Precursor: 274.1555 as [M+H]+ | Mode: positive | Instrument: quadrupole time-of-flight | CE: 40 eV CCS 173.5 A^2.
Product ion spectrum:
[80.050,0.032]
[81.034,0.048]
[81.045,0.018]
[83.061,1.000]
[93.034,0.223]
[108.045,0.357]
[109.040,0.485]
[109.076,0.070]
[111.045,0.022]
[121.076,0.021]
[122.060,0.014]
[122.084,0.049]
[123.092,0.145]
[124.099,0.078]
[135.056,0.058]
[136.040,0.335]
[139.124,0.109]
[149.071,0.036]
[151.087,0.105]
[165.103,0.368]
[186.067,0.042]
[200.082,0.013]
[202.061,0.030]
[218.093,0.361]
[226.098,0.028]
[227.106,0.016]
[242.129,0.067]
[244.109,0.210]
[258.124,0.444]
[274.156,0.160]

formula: C15H19N3O2
name: 3-tert-butyl-N-(3-hydroxyphenyl)-1-methyl-1H-pyrazole-5-carboxamide
smiles: CC(C)(C)c1cc(C(=O)Nc2cccc(O)c2)n(C)n1
